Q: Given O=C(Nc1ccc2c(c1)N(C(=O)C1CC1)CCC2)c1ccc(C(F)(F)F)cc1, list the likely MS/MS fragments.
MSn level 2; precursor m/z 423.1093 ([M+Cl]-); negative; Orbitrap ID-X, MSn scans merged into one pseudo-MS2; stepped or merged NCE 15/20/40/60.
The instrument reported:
#Product m/z,Abundance
41.9984,3
145.0269,100
171.0562,3
173.0717,15
241.0978,9
319.1060,5
387.1324,51
